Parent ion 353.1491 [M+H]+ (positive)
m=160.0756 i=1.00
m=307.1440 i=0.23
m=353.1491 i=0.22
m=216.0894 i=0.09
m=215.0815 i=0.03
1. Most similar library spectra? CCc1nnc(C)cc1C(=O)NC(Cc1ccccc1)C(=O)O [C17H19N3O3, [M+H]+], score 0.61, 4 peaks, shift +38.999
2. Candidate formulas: C8H20F4N8OS (+0.4 ppm), C20H20N2O4 (-1.4 ppm), C15H20F4N2O3 (+2.3 ppm), C14H25ClF4O3 (-2.9 ppm), C17H21FN2O5 (-4.6 ppm); 37 CHNOPSFCl formulas within 5 ppm
3. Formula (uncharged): C20H20N2O4
4. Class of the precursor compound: Carboxylic acids and derivatives / Amino acids, peptides, and analogues
5. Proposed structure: COc1ccc2c(ccn2CC(=O)NC(Cc2ccccc2)C(=O)O)c1
6. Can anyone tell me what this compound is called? (2S)-2-))2-(5-methoxyindol-1-yl)acetyl(amino(-3-phenylpropanoic acid
7. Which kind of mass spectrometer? Orbitrap ID-X
8. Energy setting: NCE 20%
